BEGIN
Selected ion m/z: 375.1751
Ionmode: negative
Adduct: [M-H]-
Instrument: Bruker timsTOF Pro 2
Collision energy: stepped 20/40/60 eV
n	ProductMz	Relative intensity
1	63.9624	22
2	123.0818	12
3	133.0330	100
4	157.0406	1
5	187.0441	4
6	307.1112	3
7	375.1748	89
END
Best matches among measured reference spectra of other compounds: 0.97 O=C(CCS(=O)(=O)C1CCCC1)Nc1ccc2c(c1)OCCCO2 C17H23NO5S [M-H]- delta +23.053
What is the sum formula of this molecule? C20H28N2O3S
Key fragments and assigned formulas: 187.0441 C8H11O3S-; 133.0330 C5H9O2S-; 63.9624 O2S-
What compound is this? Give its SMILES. CC(C)Cn1ccc2cc(NC(=O)CCS(=O)(=O)C3CCCC3)ccc21
